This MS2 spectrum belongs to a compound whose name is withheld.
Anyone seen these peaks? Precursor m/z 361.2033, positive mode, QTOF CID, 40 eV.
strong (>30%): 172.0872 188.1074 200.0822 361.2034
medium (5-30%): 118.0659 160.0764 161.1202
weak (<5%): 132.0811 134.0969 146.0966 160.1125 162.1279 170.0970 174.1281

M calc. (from [M+H]+): 361.2033 - 1.0073 = 360.1960 Da
Mass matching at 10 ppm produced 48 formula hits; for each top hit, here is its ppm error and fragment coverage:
C19H25FN4O2 -0.4 ppm, 100%
C9H23F3N10O2 +0.7 ppm, 94%
C22H24N4O +2.8 ppm, 100%
C19H28N4OS -6.5 ppm, 100%
Result: C22H24N4O (+2.8 ppm, RDBE 13). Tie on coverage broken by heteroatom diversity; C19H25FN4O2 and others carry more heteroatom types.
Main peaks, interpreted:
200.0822 C11H10N3O+, loss of C11H15N
188.1074 C12H14NO+, loss of C10H11N3
172.0872 C10H10N3+, loss of C12H15NO
162.1279 C11H16N+, loss of C11H9N3O
161.1202 C11H15N+, loss of C11H10N3O
160.0764 C10H10NO+, loss of C12H15N3
118.0659 C8H8N+, loss of C14H17N3O
Substructures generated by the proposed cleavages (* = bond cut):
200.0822 *C(=O)Cc1nnc(-c2ccccc2)n1C
188.1074 *C(=O)N1CCCc2cccc(CC)c21
172.0872 *Cc1nnc(-c2ccccc2)n1C
162.1279 *N1CCCc2cccc(CC)c21
Structure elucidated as CCc1cccc2c1N(C(=O)Cc1nnc(-c3ccccc3)n1C)CCC2; its formula is C22H24N4O.
